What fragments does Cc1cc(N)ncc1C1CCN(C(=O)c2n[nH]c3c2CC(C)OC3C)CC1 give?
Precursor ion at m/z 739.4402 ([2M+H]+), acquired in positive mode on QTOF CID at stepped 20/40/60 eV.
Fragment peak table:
mass/charge,I(rel),assignment
179.082,3,C9H11N2O2+
192.150,9,C11H18N3+
352.213,4,C20H26N5O+
370.225,100,C20H28N5O2+
